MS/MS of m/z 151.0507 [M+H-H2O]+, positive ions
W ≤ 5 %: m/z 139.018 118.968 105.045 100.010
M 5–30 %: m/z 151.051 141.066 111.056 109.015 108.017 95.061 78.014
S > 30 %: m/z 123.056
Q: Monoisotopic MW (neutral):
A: 168.0535
Q: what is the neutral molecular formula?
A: C7H8N2O3
Q: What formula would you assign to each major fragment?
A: 123.056 C6H7N2O+, 111.056 C5H7N2O+, 105.045 C6H5N2+, 95.061 C5H7N2+
Q: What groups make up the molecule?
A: carboxylic acid
Q: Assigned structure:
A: Cc1ccc(=O)n(CC(=O)O)n1
Q: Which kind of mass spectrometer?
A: Orbitrap ID-X
Q: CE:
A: NCE 20
